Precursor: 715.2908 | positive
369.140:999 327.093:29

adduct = [2M+Na]+
neutral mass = 346.1504
formula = C16H21F3N2O3
instrument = Bruker timsTOF Pro 2
collision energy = 60 eV
ccs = 262.0
